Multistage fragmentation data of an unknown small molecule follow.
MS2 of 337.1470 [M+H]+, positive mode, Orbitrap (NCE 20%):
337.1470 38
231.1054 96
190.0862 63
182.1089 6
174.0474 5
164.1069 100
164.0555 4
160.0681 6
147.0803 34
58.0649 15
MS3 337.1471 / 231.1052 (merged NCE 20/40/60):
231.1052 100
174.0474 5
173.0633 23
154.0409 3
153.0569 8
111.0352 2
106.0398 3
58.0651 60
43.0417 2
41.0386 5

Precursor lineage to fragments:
C16H19F2N4O2+, minus C7H6O gives C9H13F2N4O+
{"formula": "C16H18F2N4O2", "smiles": "CC1COc2ccccc2CN1C(=O)Nc1ccn(CC(F)F)n1"}
